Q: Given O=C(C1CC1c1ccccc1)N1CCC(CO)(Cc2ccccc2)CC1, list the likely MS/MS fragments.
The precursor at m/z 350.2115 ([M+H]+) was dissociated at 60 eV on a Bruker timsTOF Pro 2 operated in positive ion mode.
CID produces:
HIGH	91.0546 [C7H7+] 115.0548 [C9H7+] 117.0703 [C9H9+] 127.0546 [C10H7+]
MID	145.0654 [C10H9O+]
LOW	77.0388 [C6H5+] 126.0472 [C10H6+] 129.0702 [C10H9+]
Collision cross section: 186.9
